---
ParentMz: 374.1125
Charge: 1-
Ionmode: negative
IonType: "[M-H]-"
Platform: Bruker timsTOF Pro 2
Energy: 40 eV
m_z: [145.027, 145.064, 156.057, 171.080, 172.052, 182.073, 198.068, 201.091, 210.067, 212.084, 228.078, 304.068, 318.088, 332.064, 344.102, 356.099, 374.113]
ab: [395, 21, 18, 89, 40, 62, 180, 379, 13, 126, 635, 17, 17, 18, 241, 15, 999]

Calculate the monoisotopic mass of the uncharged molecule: 375.1195. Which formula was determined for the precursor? C19H15F3N3O2-. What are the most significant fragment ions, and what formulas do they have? 344.102 C18H13F3N3O-; 228.078 C12H10N3O2-; 172.052 C9H6N3O-; 145.027 C7H4F3-. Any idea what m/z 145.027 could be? C7H4F3-. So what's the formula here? C19H16F3N3O2. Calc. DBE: 12. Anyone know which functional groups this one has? amide; benzene ring; imidazole; trifluoromethyl. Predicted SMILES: O=C(Nc1ccc2[nH]c(C3CCCO3)nc2c1)c1ccccc1C(F)(F)F.
